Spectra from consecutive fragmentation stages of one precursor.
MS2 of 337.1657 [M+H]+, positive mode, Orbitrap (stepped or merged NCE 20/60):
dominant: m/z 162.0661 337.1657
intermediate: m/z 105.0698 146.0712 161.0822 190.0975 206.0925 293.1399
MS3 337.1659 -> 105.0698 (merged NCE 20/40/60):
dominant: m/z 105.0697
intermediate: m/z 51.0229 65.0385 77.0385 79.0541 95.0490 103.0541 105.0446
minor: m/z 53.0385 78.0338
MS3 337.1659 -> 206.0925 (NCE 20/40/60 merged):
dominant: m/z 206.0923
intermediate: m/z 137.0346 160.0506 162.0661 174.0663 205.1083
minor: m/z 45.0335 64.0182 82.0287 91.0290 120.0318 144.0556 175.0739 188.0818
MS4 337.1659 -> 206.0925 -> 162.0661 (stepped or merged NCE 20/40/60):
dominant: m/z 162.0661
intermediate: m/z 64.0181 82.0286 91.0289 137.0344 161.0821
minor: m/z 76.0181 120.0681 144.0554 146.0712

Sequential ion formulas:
C19H21N4O2+ -(C11H12N4O2)-> C8H9+
- Which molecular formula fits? C19H20N4O2
- SMILES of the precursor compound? Cc1ccc(Cc2nc(-c3ccnc(N4CCOCC4)c3)no2)cc1
- Identify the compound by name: 4-(4-{5-[(4-METHYLPHENYL)METHYL]-1,2,4-OXADIAZOL-3-YL}PYRIDIN-2-YL)MORPHOLINE
